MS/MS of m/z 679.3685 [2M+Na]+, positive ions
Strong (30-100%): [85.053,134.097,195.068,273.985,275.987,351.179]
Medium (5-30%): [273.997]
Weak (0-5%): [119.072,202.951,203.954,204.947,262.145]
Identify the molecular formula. C18H24N4O2
Formula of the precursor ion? C36H48N8NaO4+
What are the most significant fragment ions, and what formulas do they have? 351.179 C18H24N4NaO2+; 195.068 C11H7N4+; 134.097 C9H12N+
Predicted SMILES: CC(C)C(=O)NC1CCCN(C(=O)CNc2ccc(C#N)cc2)C1
Which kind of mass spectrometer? Bruker timsTOF Pro 2
Collision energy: 60 eV
CCS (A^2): 245.8
